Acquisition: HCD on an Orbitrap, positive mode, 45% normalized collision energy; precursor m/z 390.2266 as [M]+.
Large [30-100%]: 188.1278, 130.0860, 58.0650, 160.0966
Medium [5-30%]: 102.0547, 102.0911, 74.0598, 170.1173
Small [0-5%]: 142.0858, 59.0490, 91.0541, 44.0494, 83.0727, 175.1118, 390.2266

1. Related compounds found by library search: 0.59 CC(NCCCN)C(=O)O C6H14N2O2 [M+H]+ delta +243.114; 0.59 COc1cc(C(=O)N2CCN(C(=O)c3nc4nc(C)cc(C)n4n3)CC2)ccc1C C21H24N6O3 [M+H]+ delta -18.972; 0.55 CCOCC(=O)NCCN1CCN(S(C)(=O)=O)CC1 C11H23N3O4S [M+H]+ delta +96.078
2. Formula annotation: C22H32NO5+
3. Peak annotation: 188.1278 C9H18NO3+, 130.0860 C6H12NO2+, 58.0650 C3H8N+
4. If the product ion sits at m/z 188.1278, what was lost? C13H14O2
5. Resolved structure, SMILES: CCOC(=O)C[N+]1(C)CCC(OC(=O)C(O)(c2ccccc2)C2CCCC2)C1
6. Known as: Sofpironium
